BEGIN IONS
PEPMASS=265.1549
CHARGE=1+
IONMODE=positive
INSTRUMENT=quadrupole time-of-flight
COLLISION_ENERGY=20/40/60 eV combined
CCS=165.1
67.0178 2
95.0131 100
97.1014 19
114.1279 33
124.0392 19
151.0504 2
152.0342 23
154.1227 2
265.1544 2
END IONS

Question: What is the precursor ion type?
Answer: [M+H]+
Question: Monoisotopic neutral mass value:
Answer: 264.1474
Question: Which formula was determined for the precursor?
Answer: C14H21N2O3+
Question: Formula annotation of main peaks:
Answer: 152.0342 C7H6NO3+, 114.1279 C7H16N+, 95.0131 C5H3O2+
Question: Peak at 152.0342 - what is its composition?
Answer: C7H6NO3+
Question: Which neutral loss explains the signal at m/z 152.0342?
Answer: C7H15N
Question: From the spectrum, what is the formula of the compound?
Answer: C14H20N2O3
Question: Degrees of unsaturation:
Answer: 6
Question: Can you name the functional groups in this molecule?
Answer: amide, furan
Question: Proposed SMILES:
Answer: CC1CCCCC1NC(=O)CNC(=O)c1ccoc1
